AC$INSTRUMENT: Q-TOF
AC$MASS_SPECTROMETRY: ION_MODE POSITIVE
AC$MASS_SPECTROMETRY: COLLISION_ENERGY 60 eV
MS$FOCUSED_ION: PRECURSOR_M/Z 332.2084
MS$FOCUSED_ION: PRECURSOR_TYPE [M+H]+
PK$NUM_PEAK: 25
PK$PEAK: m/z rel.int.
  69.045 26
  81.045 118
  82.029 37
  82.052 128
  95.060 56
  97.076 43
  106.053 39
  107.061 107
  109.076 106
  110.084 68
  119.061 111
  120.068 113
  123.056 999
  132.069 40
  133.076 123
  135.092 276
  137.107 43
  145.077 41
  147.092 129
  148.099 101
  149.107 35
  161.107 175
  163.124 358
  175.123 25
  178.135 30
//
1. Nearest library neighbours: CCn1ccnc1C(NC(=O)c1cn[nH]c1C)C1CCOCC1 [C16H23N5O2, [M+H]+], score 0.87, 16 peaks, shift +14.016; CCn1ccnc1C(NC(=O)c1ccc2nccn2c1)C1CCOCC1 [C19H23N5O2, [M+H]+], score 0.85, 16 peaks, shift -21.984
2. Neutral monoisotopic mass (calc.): 331.2008
3. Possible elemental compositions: C17H25N5O2 (+0.9 ppm), C12H28F3N5S (-1.9 ppm), C12H26ClN9 (+3.5 ppm), C15H24F3N5 (+8.3 ppm), C17H30FNO2S (+9.0 ppm); 16 CHNOPSFCl formulas within 10 ppm
4. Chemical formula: C17H25N5O2
5. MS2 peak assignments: 163.124 C10H15N2+, 161.107 C10H13N2+, 147.092 C9H11N2+, 135.092 C8H11N2+, 133.076 C8H9N2+, 123.056 C6H7N2O+, 82.052 C4H6N2+, 81.045 C4H5N2+
6. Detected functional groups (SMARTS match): amide; imidazole; pyrazole
7. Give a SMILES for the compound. CCn1ccnc1C(NC(=O)c1cn(C)nc1C)C1CCOCC1
